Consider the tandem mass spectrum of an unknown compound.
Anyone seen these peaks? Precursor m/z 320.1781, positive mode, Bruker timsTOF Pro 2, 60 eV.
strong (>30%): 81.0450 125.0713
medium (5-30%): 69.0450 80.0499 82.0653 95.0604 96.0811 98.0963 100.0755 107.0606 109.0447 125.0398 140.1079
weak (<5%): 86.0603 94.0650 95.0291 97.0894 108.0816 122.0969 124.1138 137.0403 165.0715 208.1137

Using [M+H]+, the arithmetic 320.1781 - 1.0073 gives 319.1708 Da for M.
Mass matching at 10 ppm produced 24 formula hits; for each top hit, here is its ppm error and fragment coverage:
C10H22FN9S +1.7 ppm, 98%
C17H25N3OS -3.2 ppm, 98%
C17H22FN3O2 +3.8 ppm, 98%
C12H20F3N7 -7.5 ppm, 98%
The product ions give C17H22FN3O2 and C12H20F3N7 the same support; formula: C17H22FN3O2 (+3.8 ppm, RDBE 8).
How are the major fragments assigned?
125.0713 C6H9N2O+, loss of C11H14FNO
107.0606 C6H7N2+, loss of C11H16FNO2
100.0755 C5H10NO+, loss of C12H13FN2O
81.0450 C4H5N2+, loss of C13H18FNO2
69.0450 C3H5N2+, loss of C14H18FNO2
Bond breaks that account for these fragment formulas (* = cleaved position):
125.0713 *CC(O)Cn1cccn1
107.0606 *CC(*)Cn1cccn1
100.0755 *OC1CCN(*)CC1
81.0450 *Cn1cccn1
Candidate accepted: C(C(O)CN1CCC(Oc2ccc(F)cc2)CC1)n1cccn1, C17H22FN3O2.
